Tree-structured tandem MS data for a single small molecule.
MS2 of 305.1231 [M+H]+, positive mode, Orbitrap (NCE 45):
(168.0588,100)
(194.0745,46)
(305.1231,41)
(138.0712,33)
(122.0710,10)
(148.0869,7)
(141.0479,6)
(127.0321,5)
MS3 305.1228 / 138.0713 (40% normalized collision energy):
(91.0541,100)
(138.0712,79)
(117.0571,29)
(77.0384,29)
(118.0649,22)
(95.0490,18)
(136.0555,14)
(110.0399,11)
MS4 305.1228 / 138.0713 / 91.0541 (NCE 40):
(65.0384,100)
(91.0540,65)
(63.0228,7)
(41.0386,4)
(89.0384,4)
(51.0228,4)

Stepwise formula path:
C15H18FN4S+, minus C7H9N3S gives C8H9FN+, minus CH2FN gives C7H7+
Q: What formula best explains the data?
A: C15H17FN4S
Q: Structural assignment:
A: CSc1nccc(N2CCN(c3ccccc3F)CC2)n1
